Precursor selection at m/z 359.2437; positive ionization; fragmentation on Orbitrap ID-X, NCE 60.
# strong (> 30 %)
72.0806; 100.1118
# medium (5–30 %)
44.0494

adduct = [M+H]+
formula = C20H30N4O2
fragments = 100.1118 C6H14N+, 72.0806 C4H10N+, 44.0494 C2H6N+
class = Phenylpropanoids and polyketides > Cinnamic acids and derivatives
smiles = CCCCc1nc2cc(C=CC(=O)NO)ccc2n1CCN(CC)CC
name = Pracinostat
